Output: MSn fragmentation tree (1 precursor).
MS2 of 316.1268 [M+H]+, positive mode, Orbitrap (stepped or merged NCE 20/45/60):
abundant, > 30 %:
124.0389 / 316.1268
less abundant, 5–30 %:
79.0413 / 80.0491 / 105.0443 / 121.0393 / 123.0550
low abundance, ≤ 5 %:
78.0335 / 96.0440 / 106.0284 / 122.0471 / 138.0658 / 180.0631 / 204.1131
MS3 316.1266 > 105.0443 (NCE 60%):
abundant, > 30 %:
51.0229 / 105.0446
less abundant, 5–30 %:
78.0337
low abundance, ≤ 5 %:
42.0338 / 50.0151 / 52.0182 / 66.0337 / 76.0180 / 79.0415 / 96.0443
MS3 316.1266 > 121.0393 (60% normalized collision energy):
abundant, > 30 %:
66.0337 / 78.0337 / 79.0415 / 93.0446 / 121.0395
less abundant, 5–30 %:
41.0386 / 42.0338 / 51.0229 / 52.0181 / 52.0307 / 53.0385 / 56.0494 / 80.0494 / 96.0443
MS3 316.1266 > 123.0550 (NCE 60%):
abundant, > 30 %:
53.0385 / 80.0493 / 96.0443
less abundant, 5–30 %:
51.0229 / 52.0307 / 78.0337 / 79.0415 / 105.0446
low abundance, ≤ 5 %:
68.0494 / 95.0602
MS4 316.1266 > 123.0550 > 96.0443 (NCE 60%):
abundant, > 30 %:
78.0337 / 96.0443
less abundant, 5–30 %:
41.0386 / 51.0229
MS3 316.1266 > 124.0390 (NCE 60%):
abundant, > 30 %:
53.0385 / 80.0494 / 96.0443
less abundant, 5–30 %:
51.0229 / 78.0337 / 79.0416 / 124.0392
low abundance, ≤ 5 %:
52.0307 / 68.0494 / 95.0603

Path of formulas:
C14H17F3N3O2+ -(C8H12F3NO2)-> C6H5N2+
C14H17F3N3O2+ -(C8H12F3NO)-> C6H5N2O+
C14H17F3N3O2+ -(C8H10F3NO)-> C6H7N2O+ -(CHN)-> C5H6NO+
What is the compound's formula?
C14H16F3N3O2
Translate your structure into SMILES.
CC(C)CC1=NN(C(=O)c2ccncc2)C(O)(C(F)(F)F)C1
